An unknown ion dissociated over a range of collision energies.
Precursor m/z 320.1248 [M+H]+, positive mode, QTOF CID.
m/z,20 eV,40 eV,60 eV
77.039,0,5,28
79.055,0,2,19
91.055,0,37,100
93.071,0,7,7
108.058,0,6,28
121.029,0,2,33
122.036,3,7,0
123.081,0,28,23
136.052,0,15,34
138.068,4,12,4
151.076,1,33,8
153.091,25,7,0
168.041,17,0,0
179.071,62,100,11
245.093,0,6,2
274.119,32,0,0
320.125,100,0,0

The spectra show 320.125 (C15H18N3O5+) as the strongest signal at low energy, with 91.055 (C7H7+) taking its place at high energy.
{"fragments": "274.119 C14H16N3O3+, 179.071 C10H11O3+, 168.041 C6H6N3O3+, 153.091 C9H13O2+, 151.076 C9H11O2+, 136.052 C6H6N3O+, 123.081 C8H11O+, 108.058 C5H6N3+", "formula": "C15H17N3O5", "smiles": "COc1cc(C(=O)Nc2cnn(CC(=O)O)c2)cc(OC)c1C"}
